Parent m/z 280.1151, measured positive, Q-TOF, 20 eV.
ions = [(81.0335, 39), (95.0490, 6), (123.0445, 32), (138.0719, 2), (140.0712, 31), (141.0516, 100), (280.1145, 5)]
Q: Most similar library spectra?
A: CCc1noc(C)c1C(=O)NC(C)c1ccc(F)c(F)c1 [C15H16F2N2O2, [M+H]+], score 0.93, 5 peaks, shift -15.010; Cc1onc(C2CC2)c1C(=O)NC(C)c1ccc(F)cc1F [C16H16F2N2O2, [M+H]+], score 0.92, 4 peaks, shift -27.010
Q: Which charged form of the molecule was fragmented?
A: [M+H]+
Q: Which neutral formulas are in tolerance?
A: C10H18F5NS (-0.7 ppm), C7H17ClF3N5O (+1.6 ppm), C15H15F2NO2 (+2.6 ppm), C18H14FNO (+6.7 ppm); 22 CHNOPSFCl formulas within 10 ppm
Q: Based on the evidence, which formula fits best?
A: C15H15F2NO2
Q: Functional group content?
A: amide, benzene ring, furan, aryl fluoride
Q: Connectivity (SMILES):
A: CC(NC(=O)CCc1ccco1)c1ccc(F)c(F)c1
